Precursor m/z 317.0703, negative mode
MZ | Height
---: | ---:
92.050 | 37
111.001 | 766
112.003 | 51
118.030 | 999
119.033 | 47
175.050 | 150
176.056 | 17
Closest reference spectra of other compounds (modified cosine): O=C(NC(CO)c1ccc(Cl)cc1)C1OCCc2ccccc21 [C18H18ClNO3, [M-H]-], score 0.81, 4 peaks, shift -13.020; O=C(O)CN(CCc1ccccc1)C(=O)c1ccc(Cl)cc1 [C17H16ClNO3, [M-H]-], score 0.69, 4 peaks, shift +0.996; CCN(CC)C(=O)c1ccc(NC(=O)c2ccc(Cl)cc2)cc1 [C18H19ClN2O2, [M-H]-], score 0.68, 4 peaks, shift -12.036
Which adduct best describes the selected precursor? [M-H]-
What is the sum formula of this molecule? C16H15ClN2O3
Mass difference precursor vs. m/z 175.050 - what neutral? C7H7ClO
What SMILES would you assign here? c1cc(OC)c(C(=O)Nc2cccc(C(=O)NC)c2)cc1Cl
Instrument: Bruker timsTOF Pro 2
CE: 40 eV
Collision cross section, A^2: 178.6
